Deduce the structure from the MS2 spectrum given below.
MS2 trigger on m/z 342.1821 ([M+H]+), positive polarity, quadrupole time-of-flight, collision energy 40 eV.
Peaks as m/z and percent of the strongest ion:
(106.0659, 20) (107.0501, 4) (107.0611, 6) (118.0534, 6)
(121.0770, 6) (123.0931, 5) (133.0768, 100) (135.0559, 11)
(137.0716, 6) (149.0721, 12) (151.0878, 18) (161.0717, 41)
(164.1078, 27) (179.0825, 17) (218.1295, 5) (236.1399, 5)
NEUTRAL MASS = 341.1739
PRECURSOR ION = C19H24N3O3+
FRAGMENTS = 164.1078 C10H14NO+; 161.0717 C9H9N2O+; 151.0878 C8H11N2O+; 133.0768 C8H9N2+; 106.0659 C7H8N+
FORMULA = C19H23N3O3
RDBE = 10
SMILES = CC1CN(C(=O)c2c[nH]nc2C2CCOCC2)Cc2ccccc2O1
